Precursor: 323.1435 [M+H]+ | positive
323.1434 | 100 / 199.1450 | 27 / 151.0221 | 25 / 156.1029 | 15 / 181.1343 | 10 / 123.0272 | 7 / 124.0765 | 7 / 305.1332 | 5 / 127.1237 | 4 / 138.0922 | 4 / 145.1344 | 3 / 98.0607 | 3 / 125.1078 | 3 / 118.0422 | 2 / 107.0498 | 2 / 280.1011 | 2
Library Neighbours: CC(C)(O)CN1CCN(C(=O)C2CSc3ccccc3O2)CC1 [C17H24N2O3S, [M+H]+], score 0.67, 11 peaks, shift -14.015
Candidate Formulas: C16H22N2O3S (+3.4 ppm), C16H22F4S (-5.0 ppm), C14H24FO5P (+5.2 ppm); 45 CHNOPSFCl formulas within 10 ppm
Formula: C16H22N2O3S
Smiles: CC(O)CN1CCN(C(=O)C2CSc3ccccc3O2)CC1
Instrument: Bruker timsTOF Pro 2
Collision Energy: stepped 20/40/60 eV
Ccs: 173.8
